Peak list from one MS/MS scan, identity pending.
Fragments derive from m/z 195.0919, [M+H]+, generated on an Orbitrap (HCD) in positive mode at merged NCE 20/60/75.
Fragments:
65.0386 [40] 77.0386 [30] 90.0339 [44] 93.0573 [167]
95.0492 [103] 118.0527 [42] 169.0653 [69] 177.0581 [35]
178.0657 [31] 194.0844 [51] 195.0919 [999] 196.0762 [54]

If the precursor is [M+H]+, then M = 195.0919 - 1.0073 = 194.0846 Da.
At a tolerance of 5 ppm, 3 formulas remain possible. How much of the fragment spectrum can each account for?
C13H10N2 +1.2 ppm, 66%
C5H14N4O2S +4.5 ppm, 12%
C10H11FN2O -4.7 ppm, 64%
best_formula=C13H10N2 ppm_error=+1.2 rdbe=10
Fragment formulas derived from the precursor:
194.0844 C13H10N2+, loss of H
178.0657 C13H8N+, loss of ammonia (H3N)
177.0581 C13H7N+, loss of H4N
77.0386 C6H5+, loss of C7H6N2; phenyl
The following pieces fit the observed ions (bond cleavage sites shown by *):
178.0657 *c1c2ccccc2nc2ccccc12
177.0581 *c1c2ccccc2nc2ccccc12
Assigned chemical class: Benzoquinolines
Identified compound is aminacrine; C13H10N2; Nc1c2ccccc2nc2ccccc12
